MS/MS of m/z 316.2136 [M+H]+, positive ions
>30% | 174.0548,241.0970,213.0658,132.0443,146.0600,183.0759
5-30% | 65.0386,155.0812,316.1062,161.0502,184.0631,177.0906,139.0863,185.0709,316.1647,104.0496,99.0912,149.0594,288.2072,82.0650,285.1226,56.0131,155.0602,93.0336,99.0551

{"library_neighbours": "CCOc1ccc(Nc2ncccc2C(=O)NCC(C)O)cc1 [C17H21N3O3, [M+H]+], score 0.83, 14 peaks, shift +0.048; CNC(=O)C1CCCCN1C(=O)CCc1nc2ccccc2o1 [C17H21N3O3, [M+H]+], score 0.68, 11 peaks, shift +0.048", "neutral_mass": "315.2059", "candidate_formulas": "C17H25N5O (+1.3 ppm), C14H26FN5O2 (-2.3 ppm), C15H30N3O2P (-3.9 ppm), C16H30ClN3O (-4.5 ppm); 6 CHNOPSFCl formulas within 5 ppm", "formula": "C17H25N5O", "precursor_ion": "C17H26N5O+", "fragments": "177.0906 C9H11N3O+, 149.0594 C7H7N3O+, 82.0650 C5H8N+, 65.0386 C5H5+", "smiles": "Cc1ccccc1C(O)Cn1cc(CCN2CCNCC2)nn1", "instrument": "Orbitrap ID-X, MSn scans merged into one pseudo-MS2", "collision_energy": "NCE 20/30/40/60 merged"}
